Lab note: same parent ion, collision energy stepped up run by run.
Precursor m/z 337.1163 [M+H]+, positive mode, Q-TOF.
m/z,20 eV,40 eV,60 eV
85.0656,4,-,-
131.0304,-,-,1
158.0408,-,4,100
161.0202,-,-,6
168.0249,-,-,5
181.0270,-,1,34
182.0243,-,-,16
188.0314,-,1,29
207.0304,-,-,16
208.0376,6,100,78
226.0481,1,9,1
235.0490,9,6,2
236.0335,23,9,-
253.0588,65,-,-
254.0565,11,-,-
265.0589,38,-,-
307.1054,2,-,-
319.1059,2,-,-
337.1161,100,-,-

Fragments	265.0589 C13H8F3N2O+; 253.0588 C12H8F3N2O+; 236.0335 C12H5F3NO+; 208.0376 C11H5F3N+
Formula	C17H15F3N2O2
Name	N-(oxan-4-yl)-5-(2,3,4-trifluorophenyl)pyridine-2-carboxamide
Smiles	O=C(NC1CCOCC1)c1ccc(-c2ccc(F)c(F)c2F)cn1
